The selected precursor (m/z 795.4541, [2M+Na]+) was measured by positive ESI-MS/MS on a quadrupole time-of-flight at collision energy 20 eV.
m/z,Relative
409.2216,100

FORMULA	C21H30N4O3
FRAGMENTS	409.2216 C21H30N4NaO3+
